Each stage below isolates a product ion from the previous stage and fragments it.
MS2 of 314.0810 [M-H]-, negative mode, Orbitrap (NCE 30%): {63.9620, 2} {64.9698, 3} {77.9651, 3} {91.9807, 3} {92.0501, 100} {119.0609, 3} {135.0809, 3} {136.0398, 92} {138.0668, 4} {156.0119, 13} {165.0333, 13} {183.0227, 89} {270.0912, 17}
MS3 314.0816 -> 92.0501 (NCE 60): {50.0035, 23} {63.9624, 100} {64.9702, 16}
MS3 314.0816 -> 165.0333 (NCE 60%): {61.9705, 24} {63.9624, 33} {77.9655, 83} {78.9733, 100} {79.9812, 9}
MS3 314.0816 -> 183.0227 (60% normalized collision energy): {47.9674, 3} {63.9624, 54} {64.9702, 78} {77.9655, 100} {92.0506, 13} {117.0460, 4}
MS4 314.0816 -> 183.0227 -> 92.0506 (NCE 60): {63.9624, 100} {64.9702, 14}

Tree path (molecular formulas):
C12H16N3O5S- -(C6H10N2O5S)-> C6H6N-
C12H16N3O5S- -(C8H7NO2)-> C4H9N2O3S-
C12H16N3O5S- -(C5H9NO3)-> C7H7N2O2S- -(CHNO2S)-> C6H6N-
formula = C12H17N3O5S
smiles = O=C(O)c1cccc(CCNS(=O)(=O)N2CCOCC2)n1
